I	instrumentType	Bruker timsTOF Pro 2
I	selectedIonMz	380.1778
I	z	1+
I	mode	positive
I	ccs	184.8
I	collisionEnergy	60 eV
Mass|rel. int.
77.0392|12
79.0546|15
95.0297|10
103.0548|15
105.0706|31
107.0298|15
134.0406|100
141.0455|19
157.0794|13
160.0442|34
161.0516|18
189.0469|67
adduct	[M+H]+
formula	C22H22FN3O2
name	N-(4-ethylphenyl)-1-(4-fluorophenyl)-4-oxo-N-(propan-2-yl)-1,4-dihydropyridazine-3-carboxamide
smiles	CCc1ccc(N(C(=O)c2nn(-c3ccc(F)cc3)ccc2=O)C(C)C)cc1
